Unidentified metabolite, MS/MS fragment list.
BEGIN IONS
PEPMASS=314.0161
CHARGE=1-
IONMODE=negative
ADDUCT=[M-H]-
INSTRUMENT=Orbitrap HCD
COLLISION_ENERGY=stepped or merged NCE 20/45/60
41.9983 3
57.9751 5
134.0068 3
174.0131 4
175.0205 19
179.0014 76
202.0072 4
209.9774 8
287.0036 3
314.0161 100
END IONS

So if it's [M-H]-, the molecule itself is 314.0161 + 1.0073 = 315.0234 Da.
For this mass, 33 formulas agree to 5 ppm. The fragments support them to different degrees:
C15H10ClN3OS +0.2 ppm, 100%
C7H12Cl2FN7S -0.7 ppm, 98%
C14H10N3O2PS +0.8 ppm, 100%
Explained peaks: C15H10ClN3OS ties C14H10N3O2PS. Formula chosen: C15H10ClN3OS (+0.2 ppm, RDBE 12).
Annotated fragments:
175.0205 C8H5N3S-, loss of C7H4ClO
174.0131 C8H4N3S-, loss of C7H5ClO
Bond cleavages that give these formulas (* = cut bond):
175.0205 *Nc1nc(-c2ccncc2)cs1
174.0131 *Nc1nc(-c2ccncc2)cs1
All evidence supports C15H10ClN3OS with the connectivity n1ccc(-c2csc(NC(=O)c3cccc(Cl)c3)n2)cc1.
